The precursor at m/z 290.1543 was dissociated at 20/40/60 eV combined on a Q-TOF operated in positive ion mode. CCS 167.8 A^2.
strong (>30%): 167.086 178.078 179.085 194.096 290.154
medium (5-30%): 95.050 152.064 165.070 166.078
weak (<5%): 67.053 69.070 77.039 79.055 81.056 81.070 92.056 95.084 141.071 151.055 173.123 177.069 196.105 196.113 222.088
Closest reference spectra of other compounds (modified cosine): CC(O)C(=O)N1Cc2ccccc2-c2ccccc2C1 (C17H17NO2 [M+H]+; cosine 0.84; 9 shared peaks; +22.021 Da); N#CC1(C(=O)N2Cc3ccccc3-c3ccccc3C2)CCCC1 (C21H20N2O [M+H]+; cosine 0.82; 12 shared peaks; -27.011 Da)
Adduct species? [M+H-H2O]+
What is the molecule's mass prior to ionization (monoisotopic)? 307.1572
Candidate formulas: C12H23ClFN5O (+0.2 ppm), C13H21N7S (-1.1 ppm), C20H21NO2 (+1.2 ppm), C12H22F5NO2 (+1.7 ppm), C10H19F2N7O2 (+2.5 ppm); 24 CHNOPSFCl formulas within 10 ppm
Anyone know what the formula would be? C20H21NO2
Ion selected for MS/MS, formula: C20H20NO+
What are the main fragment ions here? 194.096 C14H12N+, 179.085 C14H11+, 178.078 C14H10+, 167.086 C13H11+, 95.050 C6H7O+
Diagnostic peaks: 77.039 = phenyl
Structural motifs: amide; alcohol; benzene ring
What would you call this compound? 1-{9-azatricyclo[9.4.0.0,2,7]pentadeca-1(15),2,4,6,11,13-hexaene-9-carbonyl}cyclopentan-1-ol
Proposed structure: O=C(N1Cc2ccccc2-c2ccccc2C1)C1(O)CCCC1
